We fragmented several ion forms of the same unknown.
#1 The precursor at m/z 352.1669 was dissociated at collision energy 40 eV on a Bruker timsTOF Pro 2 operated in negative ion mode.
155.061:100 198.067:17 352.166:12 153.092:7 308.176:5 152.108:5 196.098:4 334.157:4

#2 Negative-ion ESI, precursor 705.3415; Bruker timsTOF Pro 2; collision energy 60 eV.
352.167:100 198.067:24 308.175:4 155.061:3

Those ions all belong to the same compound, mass 353.1742 from 352.1669 as [M-H]-; 353.1744 from 705.3415 as [2M-H]-.
Anyone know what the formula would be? C20H23N3O3. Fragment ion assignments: from the [2M-H]- precursor, 352.167 C20H22N3O3-; 308.175 C19H22N3O-; 198.067 C11H8N3O-; 155.061 C10H7N2-. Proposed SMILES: C1CCCCCC(C(=O)O)C1NC(=O)c1cnc(-c2ccccc2)nc1.
